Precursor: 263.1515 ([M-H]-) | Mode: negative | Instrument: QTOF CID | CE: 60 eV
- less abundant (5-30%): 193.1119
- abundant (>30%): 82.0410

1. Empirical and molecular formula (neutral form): C13H20N4O2
2. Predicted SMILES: CCCC(=O)N1CCCCC1C(=O)Nc1cc[nH]n1
